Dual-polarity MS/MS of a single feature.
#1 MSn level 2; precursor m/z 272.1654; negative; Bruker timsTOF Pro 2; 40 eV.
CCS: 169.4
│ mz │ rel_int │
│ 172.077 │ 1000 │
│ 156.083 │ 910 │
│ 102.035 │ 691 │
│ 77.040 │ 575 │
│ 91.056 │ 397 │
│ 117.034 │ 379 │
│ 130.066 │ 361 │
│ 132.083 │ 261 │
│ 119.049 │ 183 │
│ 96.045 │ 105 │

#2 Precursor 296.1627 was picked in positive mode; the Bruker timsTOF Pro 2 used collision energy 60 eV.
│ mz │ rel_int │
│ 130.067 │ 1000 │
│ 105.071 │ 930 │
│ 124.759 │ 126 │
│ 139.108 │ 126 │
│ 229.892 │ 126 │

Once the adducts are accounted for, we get 273.1727 from 272.1654 as [M-H]-, 273.1735 from 296.1627 as [M+Na]+.
Formula	C17H23NO2
Fragments	from the [M-H]- precursor, 172.077 C11H10NO-, 156.083 C11H10N-, 102.035 C7H4N-, 91.056 C7H7-, 77.040 C6H5-
Smiles	O=C(CC1(O)CCCCC1)NC1(c2ccccc2)CC1
